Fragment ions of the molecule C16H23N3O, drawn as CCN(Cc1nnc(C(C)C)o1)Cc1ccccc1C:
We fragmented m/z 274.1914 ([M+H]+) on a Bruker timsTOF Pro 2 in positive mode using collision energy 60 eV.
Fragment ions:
77.0392;33% = C6H5+
79.0549;23% = C6H7+
103.0548;20% = C8H7+
105.0705;100% = C8H9+
Collision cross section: 168.6
